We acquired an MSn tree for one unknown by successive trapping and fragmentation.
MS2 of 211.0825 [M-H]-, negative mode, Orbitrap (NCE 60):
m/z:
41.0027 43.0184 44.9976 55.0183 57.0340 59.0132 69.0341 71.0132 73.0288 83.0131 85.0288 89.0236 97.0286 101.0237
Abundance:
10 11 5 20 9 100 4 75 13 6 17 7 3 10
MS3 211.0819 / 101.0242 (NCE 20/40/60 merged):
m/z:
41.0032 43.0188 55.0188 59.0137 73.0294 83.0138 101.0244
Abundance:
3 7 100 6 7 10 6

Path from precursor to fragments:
C7H15O7-, minus C3H10O4 gives C4H5O3-
formula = C7H16O7
smiles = OCC(O)C(O)C(O)C(O)C(O)CO
name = Perseitol
